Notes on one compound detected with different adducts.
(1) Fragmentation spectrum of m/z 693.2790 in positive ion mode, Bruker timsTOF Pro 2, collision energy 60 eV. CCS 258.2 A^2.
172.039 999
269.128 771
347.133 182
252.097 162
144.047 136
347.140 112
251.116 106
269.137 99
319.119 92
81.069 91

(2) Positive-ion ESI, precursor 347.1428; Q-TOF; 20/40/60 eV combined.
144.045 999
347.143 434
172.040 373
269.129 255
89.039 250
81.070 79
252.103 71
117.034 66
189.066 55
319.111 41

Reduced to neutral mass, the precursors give 346.1359 from 693.2790 as [2M+H]+, 346.1355 from 347.1428 as [M+H]+.
Formula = C18H22N2O3S
Fragments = from the [2M+H]+ precursor, 172.039 C10H6NO2+; 144.047 C6H10NOS+; 81.069 C6H9+
Name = N-[2-(ethanesulfinyl)cyclohexyl]-1-oxo-1,2-dihydroisoquinoline-3-carboxamide
Smiles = CCS(=O)C1CCCCC1NC(=O)c1cc2ccccc2c(=O)[nH]1
